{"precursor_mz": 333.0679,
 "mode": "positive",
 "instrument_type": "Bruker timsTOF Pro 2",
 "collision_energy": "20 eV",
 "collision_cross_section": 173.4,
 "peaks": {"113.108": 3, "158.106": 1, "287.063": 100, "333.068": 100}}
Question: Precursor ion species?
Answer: [M+H]+
Question: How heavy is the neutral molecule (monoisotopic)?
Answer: 332.0598
Question: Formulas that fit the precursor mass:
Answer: C16H10F2N2O4 (-0.7 ppm), C13H17ClN2O4S (+2.6 ppm), C11H14ClFN6OS (-4.9 ppm), C9H17ClN2O9 (-4.9 ppm), C9H19ClFN4O2PS (-9.8 ppm); 103 CHNOPSFCl formulas within 10 ppm
Question: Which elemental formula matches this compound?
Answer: C13H17ClN2O4S
Question: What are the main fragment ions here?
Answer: 287.063 C12H16ClN2O2S+, 113.108 C6H13N2+
Question: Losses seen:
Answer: CH2O2 (formic acid (or H2O + CO)) to 287.063
Question: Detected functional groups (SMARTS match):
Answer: carboxylic acid, tertiary amine, sulfonamide, benzene ring, piperazine, aryl chloride
Question: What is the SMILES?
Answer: CC(C(=O)O)N1CCN(S(=O)(=O)c2ccc(Cl)cc2)CC1
Question: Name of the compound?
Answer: 2-[4-(4-chlorobenzenesulfonyl)piperazin-1-yl]propanoic acid
